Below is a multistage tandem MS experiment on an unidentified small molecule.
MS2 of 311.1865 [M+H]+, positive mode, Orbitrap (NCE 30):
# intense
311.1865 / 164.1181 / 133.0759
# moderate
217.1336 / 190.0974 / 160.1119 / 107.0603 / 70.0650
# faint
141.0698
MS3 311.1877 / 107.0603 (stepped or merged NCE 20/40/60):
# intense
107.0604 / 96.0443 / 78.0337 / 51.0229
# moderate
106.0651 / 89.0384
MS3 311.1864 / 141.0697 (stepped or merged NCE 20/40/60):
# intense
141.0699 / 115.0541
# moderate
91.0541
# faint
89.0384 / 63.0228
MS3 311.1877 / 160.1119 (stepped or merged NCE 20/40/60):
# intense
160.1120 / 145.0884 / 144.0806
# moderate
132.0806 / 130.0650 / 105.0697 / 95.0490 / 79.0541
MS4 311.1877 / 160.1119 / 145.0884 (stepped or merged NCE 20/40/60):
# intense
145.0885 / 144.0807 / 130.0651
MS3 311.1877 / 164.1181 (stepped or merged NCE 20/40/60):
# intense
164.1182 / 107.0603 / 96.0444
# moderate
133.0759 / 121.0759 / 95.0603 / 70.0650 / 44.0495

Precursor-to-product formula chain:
C18H23N4O+, minus C12H16N2O gives C6H7N2+
C18H23N4O+, minus C9H9NO gives C9H14N3+
{"formula": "C18H22N4O", "smiles": "O=C(Nc1ccc(C)c(C)c1)N(C)C1CN(c2ccccn2)C1", "name": "1-(3,4-dimethylphenyl)-3-methyl-3-[1-(pyridin-2-yl)azetidin-3-yl]urea"}
